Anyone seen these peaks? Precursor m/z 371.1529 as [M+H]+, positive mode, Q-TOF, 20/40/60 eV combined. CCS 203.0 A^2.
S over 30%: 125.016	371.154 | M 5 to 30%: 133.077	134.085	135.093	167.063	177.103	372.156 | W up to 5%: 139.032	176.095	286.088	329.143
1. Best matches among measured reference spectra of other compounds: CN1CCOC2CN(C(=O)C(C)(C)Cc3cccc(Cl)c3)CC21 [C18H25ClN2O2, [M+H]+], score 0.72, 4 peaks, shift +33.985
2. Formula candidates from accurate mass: C8H22ClF3N8O3 (+0.2 ppm), C18H24ClFN2O3 (-0.9 ppm), C21H23ClN2O2 (+2.2 ppm), C13H27ClN4O4S (+4.0 ppm); 88 CHNOPSFCl formulas within 10 ppm
3. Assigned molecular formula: C21H23ClN2O2
4. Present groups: amide; benzene ring; aryl chloride
5. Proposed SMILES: CC(=O)N1CCc2cc(NC(=O)C(c3ccc(Cl)cc3)C(C)C)ccc21
6. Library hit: N-(1-acetyl-2,3-dihydro-1H-indol-5-yl)-2-(4-chlorophenyl)-3-methylbutanamide
